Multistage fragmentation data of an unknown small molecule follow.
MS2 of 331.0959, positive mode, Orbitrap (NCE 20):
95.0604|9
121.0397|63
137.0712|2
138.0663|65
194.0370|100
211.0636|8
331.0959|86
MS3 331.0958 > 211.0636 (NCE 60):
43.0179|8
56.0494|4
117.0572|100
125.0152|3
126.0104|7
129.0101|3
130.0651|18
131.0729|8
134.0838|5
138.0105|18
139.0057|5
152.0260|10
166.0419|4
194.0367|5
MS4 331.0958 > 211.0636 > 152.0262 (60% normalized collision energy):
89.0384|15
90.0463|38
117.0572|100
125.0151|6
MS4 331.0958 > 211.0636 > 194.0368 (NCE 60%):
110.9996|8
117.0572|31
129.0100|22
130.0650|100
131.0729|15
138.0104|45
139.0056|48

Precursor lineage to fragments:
C16H16ClN4O2+ -(C6H4N2O)-> C10H12ClN2O+ -(C2H5NO)-> C8H7ClN+
C16H16ClN4O2+ -(C6H4N2O)-> C10H12ClN2O+ -(H3N)-> C10H9ClNO+
1. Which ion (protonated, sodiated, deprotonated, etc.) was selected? [M+H]+
2. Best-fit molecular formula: C16H15ClN4O2
3. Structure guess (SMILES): O=C(Nc1cccnc1)NC1CC(=O)N(c2ccc(Cl)cc2)C1
